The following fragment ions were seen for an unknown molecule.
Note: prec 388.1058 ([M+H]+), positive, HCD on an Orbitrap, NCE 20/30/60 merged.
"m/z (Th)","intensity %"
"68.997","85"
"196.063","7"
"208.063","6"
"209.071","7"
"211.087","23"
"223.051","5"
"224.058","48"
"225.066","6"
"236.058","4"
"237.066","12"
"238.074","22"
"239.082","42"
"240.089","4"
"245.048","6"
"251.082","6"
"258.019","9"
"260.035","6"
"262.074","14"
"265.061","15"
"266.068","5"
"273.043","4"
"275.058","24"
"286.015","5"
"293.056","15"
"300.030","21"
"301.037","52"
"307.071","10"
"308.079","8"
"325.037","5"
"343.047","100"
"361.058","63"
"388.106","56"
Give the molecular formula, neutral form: C19H18ClN3O4. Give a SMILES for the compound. CCNC(=O)c1[nH]nc(-c2cc(Cl)c(O)cc2O)c1-c1ccc(OC)cc1.
